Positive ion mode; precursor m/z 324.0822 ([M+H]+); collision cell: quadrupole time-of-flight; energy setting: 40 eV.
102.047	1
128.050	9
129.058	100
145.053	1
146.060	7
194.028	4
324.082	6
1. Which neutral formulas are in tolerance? C14H14FN3O3S (+2.9 ppm), C9H18ClF3N3O2P (-8.7 ppm), C12H14ClN7S (+9.1 ppm), C8H19FNO9P (-10.0 ppm); 76 CHNOPSFCl formulas within 10 ppm
2. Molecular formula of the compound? C14H14FN3O3S
3. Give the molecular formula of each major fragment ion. 129.058 C9H7N+, 128.050 C9H6N+
4. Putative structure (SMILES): c1ccnc2cccc(S(=O)(=O)N3CC(F)CC3C(N)=O)c12
